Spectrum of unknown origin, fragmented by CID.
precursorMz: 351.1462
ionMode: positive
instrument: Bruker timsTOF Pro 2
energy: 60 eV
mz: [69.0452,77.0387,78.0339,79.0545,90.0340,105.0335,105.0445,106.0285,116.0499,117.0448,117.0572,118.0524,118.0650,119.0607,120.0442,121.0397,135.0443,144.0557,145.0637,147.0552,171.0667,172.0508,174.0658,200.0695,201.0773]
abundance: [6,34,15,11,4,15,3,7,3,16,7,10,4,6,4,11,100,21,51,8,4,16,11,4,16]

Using [M+H]+, the arithmetic 351.1462 - 1.0073 gives 350.1389 Da for M.
The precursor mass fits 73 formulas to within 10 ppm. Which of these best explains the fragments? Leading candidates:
C16H19FN4O4 -0.3 ppm, 100%
C12H18N10OS +1.0 ppm, 100%
C19H18N4O3 +3.0 ppm, 100%
Parsimony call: C19H18N4O3 (+3.0 ppm, RDBE 13) beats C16H19FN4O4, which covers the fragments equally but needs more heteroatom kinds.
Main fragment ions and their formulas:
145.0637 C10H9O+, loss of C9H10N4O2
144.0557 C8H6N3+, loss of C11H13NO3
135.0443 C8H7O2+, loss of C11H12N4O; methylenedioxybenzyl or methoxybenzoyl
117.0448 C7H5N2+, loss of C12H14N2O3
77.0387 C6H5+, loss of C13H14N4O3; phenyl
These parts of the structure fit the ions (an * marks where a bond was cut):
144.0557 *c1ccc(-n2cccn2)nc1
135.0443 *Cc1ccc2c(c1)OCO2
Solution: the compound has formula C19H18N4O3 and SMILES C(C)N(Cc1ccc2c(c1)OCO2)C(=O)c1ccc(-n2cccn2)nc1.
